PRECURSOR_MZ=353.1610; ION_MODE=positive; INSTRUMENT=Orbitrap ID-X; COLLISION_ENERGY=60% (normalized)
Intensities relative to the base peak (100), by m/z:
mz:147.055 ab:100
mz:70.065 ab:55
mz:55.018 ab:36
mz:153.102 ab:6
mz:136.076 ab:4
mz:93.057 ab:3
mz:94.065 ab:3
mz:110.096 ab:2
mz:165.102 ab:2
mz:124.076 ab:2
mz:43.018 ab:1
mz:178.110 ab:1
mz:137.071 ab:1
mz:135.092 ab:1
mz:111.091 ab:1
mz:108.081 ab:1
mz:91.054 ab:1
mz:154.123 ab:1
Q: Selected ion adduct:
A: [M+H]+
Q: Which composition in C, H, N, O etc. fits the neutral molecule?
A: C19H20N4O3
Q: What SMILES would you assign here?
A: Cc1cc(C2CCCN2C(=O)CCn2cnc3ccccc3c2=O)no1
